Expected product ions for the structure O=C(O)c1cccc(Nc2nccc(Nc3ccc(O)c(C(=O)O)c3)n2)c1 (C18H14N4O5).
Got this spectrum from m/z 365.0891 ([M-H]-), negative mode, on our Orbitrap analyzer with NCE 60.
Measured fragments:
mz,intensity,formula
117.0448,100,
159.0551,13,
92.0245,9,C4H2N3-
158.0472,7,
132.0444,6,
183.0661,5,
132.0319,4,
131.0491,3,
118.0288,3,C7H4NO-
130.0413,3,
133.0397,3,
235.0968,2,
